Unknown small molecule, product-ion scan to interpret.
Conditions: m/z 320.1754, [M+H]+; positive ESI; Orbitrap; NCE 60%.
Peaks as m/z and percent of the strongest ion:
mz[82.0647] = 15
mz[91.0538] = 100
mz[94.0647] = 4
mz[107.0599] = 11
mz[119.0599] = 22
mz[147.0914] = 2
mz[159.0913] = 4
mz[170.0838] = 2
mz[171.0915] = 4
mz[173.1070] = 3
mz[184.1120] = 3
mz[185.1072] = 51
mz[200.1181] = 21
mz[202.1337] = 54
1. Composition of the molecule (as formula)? C20H21N3O
2. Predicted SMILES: c12ccccc1nc(C1CCN(C(=O)Cc3ccccc3)CC1)[nH]2
